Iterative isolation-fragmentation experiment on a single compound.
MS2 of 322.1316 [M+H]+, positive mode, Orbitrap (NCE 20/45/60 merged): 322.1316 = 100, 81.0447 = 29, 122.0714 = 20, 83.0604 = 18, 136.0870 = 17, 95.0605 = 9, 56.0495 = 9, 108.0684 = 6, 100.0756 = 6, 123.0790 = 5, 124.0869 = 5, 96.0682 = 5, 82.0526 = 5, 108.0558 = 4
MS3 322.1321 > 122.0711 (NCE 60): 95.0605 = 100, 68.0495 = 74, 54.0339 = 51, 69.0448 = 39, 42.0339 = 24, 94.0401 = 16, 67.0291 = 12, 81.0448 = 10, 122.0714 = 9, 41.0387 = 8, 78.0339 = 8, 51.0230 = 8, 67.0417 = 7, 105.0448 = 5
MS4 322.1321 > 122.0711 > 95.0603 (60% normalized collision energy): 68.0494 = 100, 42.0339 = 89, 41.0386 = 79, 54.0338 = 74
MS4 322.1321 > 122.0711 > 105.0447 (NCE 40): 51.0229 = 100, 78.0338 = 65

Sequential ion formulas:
C16H21ClN3O2+ -(C10H13ClO2)-> C6H8N3+ -(CHN)-> C5H7N2+
C16H21ClN3O2+ -(C10H13ClO2)-> C6H8N3+ -(H3N)-> C6H5N2+
FORMULA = C16H20ClN3O2
SMILES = Cc1ccc(Cl)c(OCC(O)CN2CCn3cncc3C2)c1
